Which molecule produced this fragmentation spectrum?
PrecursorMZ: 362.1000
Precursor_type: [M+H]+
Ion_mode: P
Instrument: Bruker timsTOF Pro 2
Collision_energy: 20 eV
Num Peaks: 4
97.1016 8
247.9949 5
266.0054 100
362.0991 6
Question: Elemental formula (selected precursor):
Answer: C16H22ClFNO3S+
Question: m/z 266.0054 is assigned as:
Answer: C9H10ClFNO3S+
Question: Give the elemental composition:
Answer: C16H21ClFNO3S
Question: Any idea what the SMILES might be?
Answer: CC1CCCCC1N(C)C(=O)CS(=O)(=O)c1ccc(F)c(Cl)c1
Question: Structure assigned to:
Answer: 2-(3-chloro-4-fluorobenzenesulfonyl)-N-methyl-N-(2-methylcyclohexyl)acetamide
